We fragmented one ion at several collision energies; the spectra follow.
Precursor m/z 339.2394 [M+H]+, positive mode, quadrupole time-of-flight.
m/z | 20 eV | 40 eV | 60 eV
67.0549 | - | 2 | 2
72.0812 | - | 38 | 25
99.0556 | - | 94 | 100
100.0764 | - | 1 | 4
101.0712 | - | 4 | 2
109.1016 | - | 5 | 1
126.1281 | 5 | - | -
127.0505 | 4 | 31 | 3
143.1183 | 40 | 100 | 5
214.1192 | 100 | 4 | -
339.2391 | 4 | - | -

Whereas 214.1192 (C9H16N3O3+) is the most intense fragment under gentle conditions, 99.0556 (C4H7N2O+) prevails under harsh ones.
Deduce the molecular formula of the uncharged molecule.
C17H30N4O3
Canonical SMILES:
CC(C)NC(=O)CN(C)CC(=O)NC(=O)NCCC1=CCCCC1
